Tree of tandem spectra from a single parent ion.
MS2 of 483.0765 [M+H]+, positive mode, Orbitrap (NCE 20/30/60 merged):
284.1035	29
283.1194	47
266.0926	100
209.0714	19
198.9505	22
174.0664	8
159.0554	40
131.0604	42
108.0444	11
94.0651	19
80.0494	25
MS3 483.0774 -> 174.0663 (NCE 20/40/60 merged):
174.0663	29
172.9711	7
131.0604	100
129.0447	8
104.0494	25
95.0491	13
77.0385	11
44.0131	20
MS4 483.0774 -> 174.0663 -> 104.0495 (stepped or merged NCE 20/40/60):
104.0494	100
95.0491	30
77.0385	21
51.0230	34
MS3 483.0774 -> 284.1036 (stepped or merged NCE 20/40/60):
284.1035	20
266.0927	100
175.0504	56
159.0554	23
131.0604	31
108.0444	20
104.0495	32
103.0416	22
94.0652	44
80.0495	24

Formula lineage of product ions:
C21H20BrN6O3+ -(C12H12BrN3O2)-> C9H8N3O+ -(C2H2N2O)-> C7H6N+
FORMULA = C21H19BrN6O3
CLASS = Organic acids and derivatives > Carboxylic acids and derivatives > Amino acids, peptides, and analogues
NAME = Complement factor D-IN-1
SMILES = NC(=O)c1nn(CC(=O)N2C(C(=O)Nc3cccc(Br)n3)CC3CC32)c2ccccc12
